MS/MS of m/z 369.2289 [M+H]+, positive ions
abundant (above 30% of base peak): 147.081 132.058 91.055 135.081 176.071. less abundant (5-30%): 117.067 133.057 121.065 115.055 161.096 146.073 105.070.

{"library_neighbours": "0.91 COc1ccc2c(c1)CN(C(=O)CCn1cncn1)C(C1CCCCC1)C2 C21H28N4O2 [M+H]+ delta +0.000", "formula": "C21H28N4O2", "name": "1-(3-cyclohexyl-7-methoxy-1,2,3,4-tetrahydroisoquinolin-2-yl)-3-(1H-1,2,3-triazol-1-yl)propan-1-one", "smiles": "COc1ccc2c(c1)CN(C(=O)CCn1ccnn1)C(C1CCCCC1)C2", "instrument": "Bruker timsTOF Pro 2", "collision_energy": "60 eV", "ccs": "195.4"}
